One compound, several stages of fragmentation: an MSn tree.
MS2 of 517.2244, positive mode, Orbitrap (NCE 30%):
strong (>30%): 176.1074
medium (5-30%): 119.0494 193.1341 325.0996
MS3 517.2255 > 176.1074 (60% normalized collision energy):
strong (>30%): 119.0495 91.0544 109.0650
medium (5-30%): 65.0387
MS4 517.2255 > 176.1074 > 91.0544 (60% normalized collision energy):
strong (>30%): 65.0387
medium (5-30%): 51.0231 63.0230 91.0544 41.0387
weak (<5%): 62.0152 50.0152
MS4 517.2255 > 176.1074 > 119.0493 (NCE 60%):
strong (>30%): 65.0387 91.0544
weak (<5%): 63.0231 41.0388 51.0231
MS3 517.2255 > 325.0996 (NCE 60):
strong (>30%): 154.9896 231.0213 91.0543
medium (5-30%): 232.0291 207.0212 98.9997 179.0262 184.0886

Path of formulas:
C31H34ClN2O3+ -(C20H20ClNO2)-> C11H14NO+ -(C4H7NO)-> C7H7+
C31H34ClN2O3+ -(C20H20ClNO2)-> C11H14NO+ -(C3H7N)-> C8H7O+
C31H34ClN2O3+ -(C11H16N2O)-> C20H18ClO2+
Question: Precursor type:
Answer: [M+H]+
Question: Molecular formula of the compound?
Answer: C31H33ClN2O3
Question: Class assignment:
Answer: Homoisoflavonoids / Homoisoflavones
Question: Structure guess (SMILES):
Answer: Cc1ccc(C(=O)N(CCCN)C(c2oc3cc(Cl)ccc3c(=O)c2Cc2ccccc2)C(C)C)cc1
